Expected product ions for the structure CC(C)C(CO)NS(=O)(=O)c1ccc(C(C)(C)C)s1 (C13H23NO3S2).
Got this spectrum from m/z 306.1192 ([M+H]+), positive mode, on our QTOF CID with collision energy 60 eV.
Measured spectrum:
dominant [30-100%]:
77.039; 79.055; 91.055; 127.058 [C7H11S+]
intermediate [5-30%]:
93.070; 95.086; 97.011; 99.027; 103.055; 105.070; 111.027; 112.035; 123.027 [C7H7S+]; 124.034 [C7H8S+]; 125.043 [C7H9S+]
minor [0-5%]:
85.011 [C4H5S+]
CCS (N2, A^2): 170.7
